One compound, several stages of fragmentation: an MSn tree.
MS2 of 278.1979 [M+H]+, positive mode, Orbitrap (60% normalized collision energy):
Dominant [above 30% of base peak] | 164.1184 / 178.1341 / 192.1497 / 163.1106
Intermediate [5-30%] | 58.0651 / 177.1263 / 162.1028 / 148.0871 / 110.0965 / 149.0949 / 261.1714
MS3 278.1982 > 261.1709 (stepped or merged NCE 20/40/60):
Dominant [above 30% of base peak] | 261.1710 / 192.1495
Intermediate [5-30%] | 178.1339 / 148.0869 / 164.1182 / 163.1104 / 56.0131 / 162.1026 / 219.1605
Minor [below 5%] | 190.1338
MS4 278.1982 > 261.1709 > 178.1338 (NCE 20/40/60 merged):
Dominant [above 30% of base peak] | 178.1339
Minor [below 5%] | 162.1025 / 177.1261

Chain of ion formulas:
C14H24N5O+ -(H3N)-> C14H21N4O+ -(C4H5NO)-> C10H16N3+
Q: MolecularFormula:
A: C14H23N5O
Q: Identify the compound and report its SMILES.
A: CC(C)(C)c1ccnc(N2CCCN(C(N)=O)CC2)n1
Q: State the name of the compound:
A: 4-(4-tert-butylpyrimidin-2-yl)-1,4-diazepane-1-carboxamide
